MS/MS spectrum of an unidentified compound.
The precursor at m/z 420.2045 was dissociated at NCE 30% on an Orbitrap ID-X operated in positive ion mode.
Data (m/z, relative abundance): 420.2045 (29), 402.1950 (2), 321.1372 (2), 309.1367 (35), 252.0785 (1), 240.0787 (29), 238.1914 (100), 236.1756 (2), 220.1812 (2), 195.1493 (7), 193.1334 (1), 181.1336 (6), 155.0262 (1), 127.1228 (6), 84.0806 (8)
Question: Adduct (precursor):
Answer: [M+H]+
Question: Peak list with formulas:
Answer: 309.1367 C16H22ClN2O2+, 240.0787 C12H15ClNO2+, 238.1914 C13H24N3O+, 195.1493 C11H19N2O+, 84.0806 C5H10N+
Question: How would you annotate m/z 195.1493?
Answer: C11H19N2O+
Question: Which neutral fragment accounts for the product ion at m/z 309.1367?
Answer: C6H9NO
Question: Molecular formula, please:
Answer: C22H30ClN3O3
Question: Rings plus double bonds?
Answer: 9
Question: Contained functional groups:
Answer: amide; lactam; methoxy; tertiary amine; benzene ring; aryl chloride
Question: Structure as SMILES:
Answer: COc1ccc(CC(=O)N2CCCN(C3CCN(CC4CC4)C3=O)CC2)cc1Cl
Question: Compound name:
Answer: 3-{4-[2-(3-CHLORO-4-METHOXYPHENYL)ACETYL]-1,4-DIAZEPAN-1-YL}-1-(CYCLOPROPYLMETHYL)PYRROLIDIN-2-ONE
